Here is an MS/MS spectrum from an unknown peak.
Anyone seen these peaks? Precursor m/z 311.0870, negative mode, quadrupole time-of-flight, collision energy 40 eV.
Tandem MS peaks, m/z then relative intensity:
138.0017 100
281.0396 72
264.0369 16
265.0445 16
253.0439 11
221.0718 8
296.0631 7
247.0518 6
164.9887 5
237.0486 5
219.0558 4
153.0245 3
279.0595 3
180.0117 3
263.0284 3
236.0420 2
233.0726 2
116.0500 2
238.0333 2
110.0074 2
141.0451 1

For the [M-H]- case the neutral comes to 311.0870 + 1.0073 = 312.0943 Da.
For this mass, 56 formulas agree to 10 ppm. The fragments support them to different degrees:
C9H18ClFN6OS +2.4 ppm, 94%
C11H15F3N2O5 +3.1 ppm, 93%
C17H16N2O2S +3.3 ppm, 100%
C14H14F2N2O4 +6.8 ppm, 94%
Most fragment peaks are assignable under C17H16N2O2S, so it is kept (+3.3 ppm, RDBE 11).
Fragment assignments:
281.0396 C15H9N2O2S-, loss of C2H6
265.0445 C15H9N2OS-, loss of C2H6O
264.0369 C15H8N2OS-, loss of C2H7O
253.0439 C14H9N2OS-, loss of C3H6O
221.0718 C14H9N2O-, loss of C3H6OS
The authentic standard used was N-[2-methoxy-4-(methylsulfanyl)phenyl]-1H-indole-7-carboxamide, C17H16N2O2S, SMILES c1(NC(=O)c2cccc3cc[nH]c23)ccc(SC)cc1OC.
